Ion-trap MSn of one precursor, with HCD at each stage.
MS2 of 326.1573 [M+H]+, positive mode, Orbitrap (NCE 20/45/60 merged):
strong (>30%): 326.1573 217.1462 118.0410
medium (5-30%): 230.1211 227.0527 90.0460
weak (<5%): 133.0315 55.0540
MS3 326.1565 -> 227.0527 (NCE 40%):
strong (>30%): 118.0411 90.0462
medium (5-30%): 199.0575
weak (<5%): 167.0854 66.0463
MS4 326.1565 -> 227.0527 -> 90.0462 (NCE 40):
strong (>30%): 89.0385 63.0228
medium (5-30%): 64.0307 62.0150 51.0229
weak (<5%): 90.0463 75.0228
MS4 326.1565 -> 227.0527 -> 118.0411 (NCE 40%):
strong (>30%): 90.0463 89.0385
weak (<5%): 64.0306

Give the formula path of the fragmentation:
C20H24NOS+ -(C6H13N)-> C14H11OS+ -(C7H5OS)-> C7H6+
C20H24NOS+ -(C6H13N)-> C14H11OS+ -(C6H5S)-> C8H6O+
- From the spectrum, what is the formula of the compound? C20H23NOS
- Assign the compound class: Benzoic acids and derivatives
- Write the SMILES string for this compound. N1(C(=O)c2ccc(CSc3ccccc3)cc2)CCCCCC1
